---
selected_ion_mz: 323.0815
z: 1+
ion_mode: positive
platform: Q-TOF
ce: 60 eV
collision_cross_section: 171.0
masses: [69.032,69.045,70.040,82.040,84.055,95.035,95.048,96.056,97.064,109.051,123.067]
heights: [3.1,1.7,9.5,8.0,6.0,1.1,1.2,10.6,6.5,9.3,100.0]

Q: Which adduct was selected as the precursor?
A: [M+H]+
Q: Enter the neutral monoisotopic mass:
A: 322.0736
Q: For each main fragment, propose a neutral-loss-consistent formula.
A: 123.067 C5H7N4+; 109.051 C4H5N4+; 96.056 C4H6N3+; 82.040 C3H4N3+; 70.040 C2H4N3+
Q: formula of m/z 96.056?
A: C4H6N3+
Q: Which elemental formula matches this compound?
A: C13H14N4O4S
Q: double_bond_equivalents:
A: 9
Q: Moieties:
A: ester, methoxy, aniline nitrogen, sulfonamide, benzene ring
Q: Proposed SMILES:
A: COC(=O)c1ccc(S(=O)(=O)N2CCCn3ncnc32)cc1
